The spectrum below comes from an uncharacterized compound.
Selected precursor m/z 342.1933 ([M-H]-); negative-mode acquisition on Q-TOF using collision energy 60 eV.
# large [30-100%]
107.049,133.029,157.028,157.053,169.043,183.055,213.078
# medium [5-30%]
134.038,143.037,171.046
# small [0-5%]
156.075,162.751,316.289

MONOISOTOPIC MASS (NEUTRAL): 343.2008. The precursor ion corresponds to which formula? C18H24N5O2-. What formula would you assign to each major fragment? 213.078 C11H9N4O-; 183.055 C11H7N2O-; 107.049 C7H7O-. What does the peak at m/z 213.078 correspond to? C11H9N4O-. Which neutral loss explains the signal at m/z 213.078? C7H15NO. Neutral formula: C18H25N5O2. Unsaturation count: 9. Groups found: methoxy, urea, pyridine, piperidine, pyrazole. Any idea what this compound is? N-[6-(3,5-dimethyl-1H-pyrazol-1-yl)pyridin-3-yl]-3-(methoxymethyl)piperidine-1-carboxamide. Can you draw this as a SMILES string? COCC1CCCN(C(=O)Nc2ccc(-n3nc(C)cc3C)nc2)C1.
